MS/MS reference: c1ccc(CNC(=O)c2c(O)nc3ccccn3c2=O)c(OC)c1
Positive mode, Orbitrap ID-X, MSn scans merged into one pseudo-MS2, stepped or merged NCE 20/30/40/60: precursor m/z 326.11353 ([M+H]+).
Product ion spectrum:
51.02288(7)
63.02282(3)
65.03845(49)
77.03843(4)
78.03373(51)
79.05409(5)
91.05408(73)
93.06969(6)
95.04901(2)
96.04429(53)
103.05397(3)
105.06960(7)
109.06464(9)
119.06015(6)
121.03948(83)
121.06443(53)
135.08017(9)
189.02935(100)
207.04015(22)
